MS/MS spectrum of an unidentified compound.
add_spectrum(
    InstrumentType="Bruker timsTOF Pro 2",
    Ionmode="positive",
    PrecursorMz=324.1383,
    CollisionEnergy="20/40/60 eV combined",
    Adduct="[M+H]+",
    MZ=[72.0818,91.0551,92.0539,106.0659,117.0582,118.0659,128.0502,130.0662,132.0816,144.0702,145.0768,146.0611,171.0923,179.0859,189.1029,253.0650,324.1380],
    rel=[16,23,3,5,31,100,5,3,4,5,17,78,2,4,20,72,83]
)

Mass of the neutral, [M+H]+ basis: 324.1383 - 1.0073 = 323.1310 Da
Even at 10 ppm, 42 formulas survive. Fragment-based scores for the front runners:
C13H15F2N7O +1.3 ppm, 99%
C15H21N3O3S +2.0 ppm, 99%
C10H16F3N7O2 -2.3 ppm, 99%
C13H18FN7S -5.6 ppm, 100%
Both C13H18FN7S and C15H21N3O3S rationalize the MS/MS pattern to the same extent, and the correct formula is C15H21N3O3S (+2.0 ppm, RDBE 7).
Reading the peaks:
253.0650 C11H13N2O3S+, loss of pyrrolidine (C4H9N)
189.1029 C11H13N2O+, loss of C4H9NO2S
146.0611 C9H8NO+, loss of C6H14N2O2S
145.0768 C9H9N2+, loss of C6H13NO3S
118.0659 C8H8N+, loss of C7H14N2O3S
117.0582 C8H7N+, loss of C7H15N2O3S
91.0551 C7H7+, loss of C8H15N3O3S
Which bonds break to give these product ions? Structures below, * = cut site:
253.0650 *S(=O)(=O)CCNC(=O)C1CC1c1cccnc1
189.1029 *CCNC(=O)C1CC1c1cccnc1
146.0611 *C(=O)C1CC1c1cccnc1
118.0659 *C1CC1c1cccnc1
Spectrum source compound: O=C(NCCS(=O)(=O)N1CCCC1)C1CC1c1cccnc1, C15H21N3O3S.
